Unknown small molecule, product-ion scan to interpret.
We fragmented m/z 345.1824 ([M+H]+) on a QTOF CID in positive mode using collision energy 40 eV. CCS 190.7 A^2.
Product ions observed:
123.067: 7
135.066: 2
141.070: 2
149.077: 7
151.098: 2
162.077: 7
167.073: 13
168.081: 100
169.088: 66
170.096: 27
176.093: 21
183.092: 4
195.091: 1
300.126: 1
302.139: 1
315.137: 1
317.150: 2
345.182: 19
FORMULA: C20H20N6
RDBE: 14
SMILES: CCN(Cc1cccc(-c2ccncc2)c1)c1ncnc2c1ncn2C
